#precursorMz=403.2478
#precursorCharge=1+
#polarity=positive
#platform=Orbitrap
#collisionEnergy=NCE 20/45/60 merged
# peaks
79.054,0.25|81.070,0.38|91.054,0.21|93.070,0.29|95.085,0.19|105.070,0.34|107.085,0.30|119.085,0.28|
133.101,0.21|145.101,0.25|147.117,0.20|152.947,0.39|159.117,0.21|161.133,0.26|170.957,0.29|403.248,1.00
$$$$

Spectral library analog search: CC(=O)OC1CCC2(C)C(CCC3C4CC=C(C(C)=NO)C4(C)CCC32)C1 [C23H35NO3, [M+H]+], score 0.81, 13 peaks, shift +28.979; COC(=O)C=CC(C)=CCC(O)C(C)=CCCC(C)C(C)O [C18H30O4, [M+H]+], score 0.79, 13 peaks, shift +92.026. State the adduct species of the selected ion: [M+H]+. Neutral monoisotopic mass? 402.2406. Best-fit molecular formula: C24H34O5. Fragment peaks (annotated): 107.085 C8H11+; 105.070 C8H9+; 81.070 C6H9+. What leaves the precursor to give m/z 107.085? C16H24O5. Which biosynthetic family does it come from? Terpenoids / Steroids. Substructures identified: alcohol; steroid-type tetracycle. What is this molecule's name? Telocinobufagin. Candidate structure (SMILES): CC12CCC(O)CC1(O)CCC1C2CCC2(C)C(c3ccc(=O)oc3)CCC12O. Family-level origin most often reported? Bufonidae.
